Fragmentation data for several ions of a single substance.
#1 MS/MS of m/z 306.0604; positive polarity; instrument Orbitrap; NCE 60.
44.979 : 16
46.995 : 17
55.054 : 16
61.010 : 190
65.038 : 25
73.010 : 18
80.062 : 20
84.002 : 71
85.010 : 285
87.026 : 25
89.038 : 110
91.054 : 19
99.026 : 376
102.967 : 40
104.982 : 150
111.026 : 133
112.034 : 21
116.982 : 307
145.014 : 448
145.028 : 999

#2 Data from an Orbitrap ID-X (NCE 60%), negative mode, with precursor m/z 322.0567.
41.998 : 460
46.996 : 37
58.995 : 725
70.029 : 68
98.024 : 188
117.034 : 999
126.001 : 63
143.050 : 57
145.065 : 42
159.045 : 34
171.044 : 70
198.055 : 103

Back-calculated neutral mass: 323.0637 from 306.0604 as [M+H-H2O]+; 323.0640 from 322.0567 as [M-H]-.
Formula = C15H17NO3S2
Fragments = from the [M+H-H2O]+ precursor, 145.028 C9H5O2+, 145.014 C6H9S2+, 116.982 C4H5S2+, 99.026 C5H7S+, 85.010 C4H5S+
Smiles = O=C(NCC1(O)CSCCSC1)c1cc2ccccc2o1
